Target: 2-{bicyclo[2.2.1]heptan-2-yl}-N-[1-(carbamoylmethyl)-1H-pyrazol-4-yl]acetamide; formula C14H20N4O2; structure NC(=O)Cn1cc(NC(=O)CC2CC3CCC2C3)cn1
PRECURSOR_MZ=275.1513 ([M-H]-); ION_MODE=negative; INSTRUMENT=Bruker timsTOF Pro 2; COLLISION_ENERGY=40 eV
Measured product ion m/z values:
81.0332 (2), 95.0255 (9), 108.0208 (100), 112.0512 (4), 135.0813 (5), 151.1122 (4), 152.1084 (7), 178.1235 (9), 205.1353 (20), 217.1221 (19), 232.1463 (7), 275.1520 (7)
CCS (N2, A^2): 173.4
